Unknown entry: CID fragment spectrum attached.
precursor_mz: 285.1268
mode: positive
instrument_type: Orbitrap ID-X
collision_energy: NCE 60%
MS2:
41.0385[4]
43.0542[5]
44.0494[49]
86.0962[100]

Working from [M+H]+: M = 285.1268 - 1.0073 = 284.1195 Da.
Within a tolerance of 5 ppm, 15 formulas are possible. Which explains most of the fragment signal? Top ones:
C13H20N2O3S +0.2 ppm, 100%
C11H14F2N6O -0.7 ppm, 100%
C11H22F2N2S2 +1.0 ppm, 100%
C13H18ClFN4 -3.1 ppm, 100%
C14H13FN6 +3.3 ppm, 100%
Fragment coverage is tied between C13H20N2O3S and C14H13FN6; the assignment is C13H20N2O3S (+0.2 ppm, RDBE 5).
Fragment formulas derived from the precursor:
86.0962 C5H12N+, loss of C8H9NO3S
44.0494 C2H6N+, loss of C11H15NO3S
43.0542 C3H7+, loss of C10H14N2O3S
41.0385 C3H5+, loss of C10H16N2O3S
Identify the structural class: Organoheterocyclic compounds > Thiophenes > Thiophene carboxylic acids and derivatives
Compound: Articaine. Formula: C13H20N2O3S. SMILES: CCCNC(C)C(=O)Nc1c(C)csc1C(=O)OC.
